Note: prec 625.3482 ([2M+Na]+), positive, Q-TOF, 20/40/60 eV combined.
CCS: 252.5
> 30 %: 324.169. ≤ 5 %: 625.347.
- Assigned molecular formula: C17H23N3O2
- Double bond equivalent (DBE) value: 8
